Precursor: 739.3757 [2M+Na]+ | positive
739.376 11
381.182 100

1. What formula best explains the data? C17H30N2O4S
2. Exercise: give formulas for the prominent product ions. 381.182 C17H30N2NaO4S+
3. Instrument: Bruker timsTOF Pro 2
4. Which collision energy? 20 eV
5. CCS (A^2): 261.6
